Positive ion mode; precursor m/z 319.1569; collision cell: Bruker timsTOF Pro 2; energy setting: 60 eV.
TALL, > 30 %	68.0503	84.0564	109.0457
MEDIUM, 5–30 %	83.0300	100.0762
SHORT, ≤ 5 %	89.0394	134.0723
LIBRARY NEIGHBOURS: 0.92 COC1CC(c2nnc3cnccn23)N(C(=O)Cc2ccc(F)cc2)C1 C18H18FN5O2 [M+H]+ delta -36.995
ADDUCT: [M+H]+
NEUTRAL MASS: 318.1492
FORMULA: C16H19FN4O2
FRAGMENTS: 109.0457 C7H6F+, 84.0564 C3H6N3+, 68.0503 C4H6N+
SMILES: COC1CC(c2nncn2C)N(C(=O)Cc2ccccc2F)C1
